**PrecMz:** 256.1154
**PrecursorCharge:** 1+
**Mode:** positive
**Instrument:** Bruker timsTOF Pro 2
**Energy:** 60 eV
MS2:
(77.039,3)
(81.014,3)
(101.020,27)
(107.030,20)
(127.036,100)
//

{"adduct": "[M+H]+", "formula": "C13H15F2NO2", "name": "1-[(2,4-difluorophenyl)methyl]piperidine-3-carboxylic acid", "smiles": "O=C(O)C1CCCN(Cc2ccc(F)cc2F)C1"}
